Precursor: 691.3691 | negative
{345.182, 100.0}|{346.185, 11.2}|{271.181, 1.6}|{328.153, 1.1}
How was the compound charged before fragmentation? [2M-H]-. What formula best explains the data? C19H26N2O4. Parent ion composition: C38H51N4O8-. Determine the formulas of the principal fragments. 345.182 C19H25N2O4-. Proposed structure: O1CCC(C(N)=O)C1CC1CCN(Cc2ccc(C(=O)O)cc2)CC1. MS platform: Bruker timsTOF Pro 2. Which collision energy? 20/40/60 eV combined. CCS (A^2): 261.9.
